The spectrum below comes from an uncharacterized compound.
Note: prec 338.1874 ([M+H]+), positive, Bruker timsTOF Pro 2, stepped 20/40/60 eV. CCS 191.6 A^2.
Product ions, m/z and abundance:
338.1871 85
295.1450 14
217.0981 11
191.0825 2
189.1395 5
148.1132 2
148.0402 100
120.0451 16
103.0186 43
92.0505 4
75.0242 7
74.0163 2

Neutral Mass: 337.1790
Precursor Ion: C20H24N3O2+
Fragments: 295.1450 C18H19N2O2+, 217.0981 C12H13N2O2+, 189.1395 C12H17N2+, 148.0402 C8H6NO2+, 120.0451 C7H6NO+, 103.0186 C7H3O+, 92.0505 C6H6N+, 75.0242 C6H3+
Formula: C20H23N3O2
Rdbe: 11
Groups: amide; aniline nitrogen; benzene ring; piperazine
Smiles: Cc1cccc(N2CCN(C(=O)c3ccc(C(N)=O)cc3)CC2)c1C
